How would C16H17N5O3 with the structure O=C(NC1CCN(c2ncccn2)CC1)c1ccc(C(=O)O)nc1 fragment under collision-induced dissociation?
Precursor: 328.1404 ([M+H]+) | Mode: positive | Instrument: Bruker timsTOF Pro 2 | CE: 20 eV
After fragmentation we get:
strong (>30%): 162.1031 [C9H12N3+] 284.1510 [C15H18N5O+] 328.1412 [C16H18N5O3+]
medium (5-30%): 108.0561 [C5H6N3+]
weak (<5%): 106.0293 [C6H4NO+] 134.0715 [C7H8N3+] 160.0874 [C9H10N3+]
CCS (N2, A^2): 184.4
